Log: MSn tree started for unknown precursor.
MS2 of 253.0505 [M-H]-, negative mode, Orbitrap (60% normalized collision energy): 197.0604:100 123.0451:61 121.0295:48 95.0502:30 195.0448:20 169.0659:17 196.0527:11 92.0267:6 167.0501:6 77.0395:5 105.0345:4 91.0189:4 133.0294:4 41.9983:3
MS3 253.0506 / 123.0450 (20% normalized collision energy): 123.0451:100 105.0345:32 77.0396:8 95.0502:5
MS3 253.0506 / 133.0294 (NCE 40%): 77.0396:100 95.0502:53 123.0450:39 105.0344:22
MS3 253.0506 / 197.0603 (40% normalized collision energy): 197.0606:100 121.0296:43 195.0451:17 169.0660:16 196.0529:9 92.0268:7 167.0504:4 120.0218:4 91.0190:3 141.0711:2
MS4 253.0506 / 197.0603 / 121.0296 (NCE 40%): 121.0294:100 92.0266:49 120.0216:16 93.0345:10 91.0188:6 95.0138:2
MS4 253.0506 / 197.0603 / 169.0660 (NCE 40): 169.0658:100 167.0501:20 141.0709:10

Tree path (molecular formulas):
C15H9O4-, minus C7H4O2 gives C8H5O2-
C15H9O4-, minus C2O2 gives C13H9O2-, minus CO gives C12H9O-
Formula: C15H10O4
Class: Phenylpropanoids and polyketides > Flavonoids > Flavones
Name: 3,4'-DIHYDROXYFLAVONE
Smiles: O=c1c(O)c(-c2ccc(O)cc2)oc2ccccc12
